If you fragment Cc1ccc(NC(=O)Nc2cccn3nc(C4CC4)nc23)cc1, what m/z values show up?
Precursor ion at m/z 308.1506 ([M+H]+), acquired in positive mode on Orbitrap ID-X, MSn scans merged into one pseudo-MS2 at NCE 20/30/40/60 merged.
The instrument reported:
56.049 (109), 82.029 (114), 93.045 (65), 137.034 (140), 161.046 (87, C7H5N4O+), 175.098 (339, C9H11N4+), 201.077 (999, C10H9N4O+), 308.151 (564, C17H18N5O+)
